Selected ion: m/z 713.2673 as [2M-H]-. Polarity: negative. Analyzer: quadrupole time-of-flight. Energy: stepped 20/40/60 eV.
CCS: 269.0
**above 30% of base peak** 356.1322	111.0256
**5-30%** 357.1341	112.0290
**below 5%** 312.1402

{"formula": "C20H20FNO4", "fragments": "111.0256 C6H4FO-", "groups": "carboxylic acid; amide; benzene ring; piperidine; aryl fluoride", "smiles": "O=C(COc1ccc(F)cc1)N1CCC(C(=O)O)(c2ccccc2)CC1", "name": "1-[2-(4-fluorophenoxy)acetyl]-4-phenylpiperidine-4-carboxylic acid"}
